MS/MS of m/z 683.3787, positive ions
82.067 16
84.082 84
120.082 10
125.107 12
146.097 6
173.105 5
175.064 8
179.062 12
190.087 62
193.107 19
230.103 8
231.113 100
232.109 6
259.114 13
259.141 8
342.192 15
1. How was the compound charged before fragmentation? [2M+H]+
2. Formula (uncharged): C18H23N5O2
3. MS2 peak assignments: 342.192 C18H24N5O2+; 84.082 C5H10N+; 82.067 C5H8N+
4. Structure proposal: Cc1ccc2c(c1)OCCN2C(=O)c1nnn(C2CCNCC2)c1C
5. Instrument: Bruker timsTOF Pro 2
6. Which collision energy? 60 eV
7. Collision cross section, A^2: 261.4
